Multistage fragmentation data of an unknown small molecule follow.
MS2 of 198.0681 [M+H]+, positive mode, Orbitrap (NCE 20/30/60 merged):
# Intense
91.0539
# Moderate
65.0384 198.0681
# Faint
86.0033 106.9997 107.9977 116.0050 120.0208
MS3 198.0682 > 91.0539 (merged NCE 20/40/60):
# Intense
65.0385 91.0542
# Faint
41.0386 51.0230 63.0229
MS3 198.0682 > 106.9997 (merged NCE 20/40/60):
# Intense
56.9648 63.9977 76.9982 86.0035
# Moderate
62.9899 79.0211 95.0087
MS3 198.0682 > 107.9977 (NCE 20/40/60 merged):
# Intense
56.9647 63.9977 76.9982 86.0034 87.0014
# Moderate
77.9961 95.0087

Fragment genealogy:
C10H13ClNO+ -(C3H6ClNO)-> C7H7+
FORMULA	C10H12ClNO
CLASS	Benzenoids / Benzene and substituted derivatives
NAME	Beclamide
SMILES	O=C(CCCl)NCc1ccccc1
